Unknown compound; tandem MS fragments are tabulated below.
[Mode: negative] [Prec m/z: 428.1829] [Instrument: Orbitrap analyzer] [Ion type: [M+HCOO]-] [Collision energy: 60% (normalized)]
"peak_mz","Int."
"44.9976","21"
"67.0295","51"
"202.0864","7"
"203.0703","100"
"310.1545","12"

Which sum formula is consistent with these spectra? C21H25N3O4. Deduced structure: CCCc1cc(=O)oc2cc(OC(C)C(=O)NCCCn3ccnc3)ccc12. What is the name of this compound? N-[3-(1H-imidazol-1-yl)propyl]-2-[(2-oxo-4-propyl-2H-chromen-7-yl)oxy]propanamide.
